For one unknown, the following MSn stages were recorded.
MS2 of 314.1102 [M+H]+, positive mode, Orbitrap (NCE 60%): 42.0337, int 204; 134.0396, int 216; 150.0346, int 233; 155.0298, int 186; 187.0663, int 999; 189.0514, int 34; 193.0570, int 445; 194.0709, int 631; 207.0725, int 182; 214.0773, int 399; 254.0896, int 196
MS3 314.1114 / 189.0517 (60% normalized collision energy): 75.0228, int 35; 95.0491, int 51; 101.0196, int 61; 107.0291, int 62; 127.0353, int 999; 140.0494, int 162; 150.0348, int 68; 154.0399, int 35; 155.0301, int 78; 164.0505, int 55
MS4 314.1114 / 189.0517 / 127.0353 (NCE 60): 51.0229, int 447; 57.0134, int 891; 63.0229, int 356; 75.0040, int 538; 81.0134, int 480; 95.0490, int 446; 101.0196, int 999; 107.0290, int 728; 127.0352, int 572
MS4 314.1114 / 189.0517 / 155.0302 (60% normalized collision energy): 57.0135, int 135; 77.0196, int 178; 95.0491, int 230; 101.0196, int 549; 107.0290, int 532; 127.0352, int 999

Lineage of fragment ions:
C14H15F3N3O2+, minus C5H7N3O gives C9H8F3O+, minus C2H3FO gives C7H5F2+
C14H15F3N3O2+, minus C5H7N3O gives C9H8F3O+, minus CH3F gives C8H5F2O+
FORMULA: C14H14F3N3O2
SMILES: COC(C(=O)Nc1cnn(C)c1)c1ccccc1C(F)(F)F
